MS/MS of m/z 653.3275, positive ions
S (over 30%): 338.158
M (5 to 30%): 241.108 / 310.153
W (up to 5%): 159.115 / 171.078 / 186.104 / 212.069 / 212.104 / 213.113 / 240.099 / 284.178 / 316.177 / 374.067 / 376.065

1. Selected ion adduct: [2M+Na]+
2. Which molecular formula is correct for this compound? C16H21N5O2
3. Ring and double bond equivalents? 9
4. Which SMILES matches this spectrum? CCOc1ccc(C2CCCN2C(=O)Cn2nnnc2C)cc1
5. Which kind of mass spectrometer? Bruker timsTOF Pro 2
6. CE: stepped 20/40/60 eV
7. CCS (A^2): 253.5
